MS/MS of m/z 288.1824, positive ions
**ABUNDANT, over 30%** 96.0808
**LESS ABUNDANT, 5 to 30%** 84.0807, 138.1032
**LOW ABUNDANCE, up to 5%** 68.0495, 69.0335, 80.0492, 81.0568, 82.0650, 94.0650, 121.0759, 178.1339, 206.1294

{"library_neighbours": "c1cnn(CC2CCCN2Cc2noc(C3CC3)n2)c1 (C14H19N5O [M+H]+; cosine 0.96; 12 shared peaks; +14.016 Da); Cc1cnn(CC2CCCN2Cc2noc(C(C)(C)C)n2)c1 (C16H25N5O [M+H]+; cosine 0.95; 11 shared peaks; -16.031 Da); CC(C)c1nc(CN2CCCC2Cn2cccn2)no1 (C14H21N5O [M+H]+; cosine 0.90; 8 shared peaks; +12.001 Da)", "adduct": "[M+H]+", "candidate_formulas": "C7H23ClFN9 (+0.8 ppm), C15H21N5O (+1.8 ppm), C15H29NS2 (+3.4 ppm); 10 CHNOPSFCl formulas within 10 ppm", "formula": "C15H21N5O", "smiles": "Cc1cnn(CC2CCCN2Cc2noc(C3CC3)n2)c1", "name": "5-cyclopropyl-3-({2-[(4-methyl-1H-pyrazol-1-yl)methyl]pyrrolidin-1-yl}methyl)-1,2,4-oxadiazole", "instrument": "Bruker timsTOF Pro 2", "collision_energy": "40 eV", "ccs": "168.8"}
